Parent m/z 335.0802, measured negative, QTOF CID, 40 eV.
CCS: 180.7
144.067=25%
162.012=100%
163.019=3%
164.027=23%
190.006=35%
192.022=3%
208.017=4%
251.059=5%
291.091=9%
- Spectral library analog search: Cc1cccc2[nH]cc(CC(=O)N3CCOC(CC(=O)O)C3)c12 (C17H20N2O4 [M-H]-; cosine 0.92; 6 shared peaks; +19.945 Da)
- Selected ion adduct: [M-H]-
- Which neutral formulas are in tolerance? C16H17ClN2O4 (-0.6 ppm), C9H16F4N4O3S (-1.3 ppm), C10H17F4N2O4P (+3.8 ppm), C19H16ClF3 (-5.3 ppm); 96 CHNOPSFCl formulas within 10 ppm
- Best-fit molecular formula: C16H17ClN2O4
- Which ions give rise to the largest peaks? 291.091 C15H16ClN2O2-; 251.059 C12H12ClN2O2-; 192.022 C10H7ClNO-; 190.006 C10H5ClNO-; 164.027 C9H7ClN-; 162.012 C9H5ClN-; 144.067 C6H10NO3-
- Neutral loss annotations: CO2 (carbon dioxide) to 291.091
- SMILES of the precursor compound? O=C(O)CC1CN(C(=O)Cc2c[nH]c3cc(Cl)ccc23)CCO1
